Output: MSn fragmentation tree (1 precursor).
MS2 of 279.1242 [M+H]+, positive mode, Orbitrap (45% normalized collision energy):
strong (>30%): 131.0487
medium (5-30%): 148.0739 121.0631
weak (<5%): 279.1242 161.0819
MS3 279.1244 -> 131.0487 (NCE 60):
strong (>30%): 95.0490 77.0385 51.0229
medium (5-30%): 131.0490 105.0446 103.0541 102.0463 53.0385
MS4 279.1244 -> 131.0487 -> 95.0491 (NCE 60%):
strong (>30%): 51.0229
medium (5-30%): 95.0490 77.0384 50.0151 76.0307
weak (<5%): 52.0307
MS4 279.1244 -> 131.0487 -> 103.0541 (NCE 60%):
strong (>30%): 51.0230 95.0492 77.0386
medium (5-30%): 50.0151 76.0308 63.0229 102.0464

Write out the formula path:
C16H15N4O+ -(C7H8N4)-> C9H7O+ -(C3)-> C6H7O+
C16H15N4O+ -(C7H8N4)-> C9H7O+ -(CO)-> C8H7+
Formula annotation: C16H14N4O
Compound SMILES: Cc1[nH]nc2ncc(NCc3ccc4occc4c3)cc12
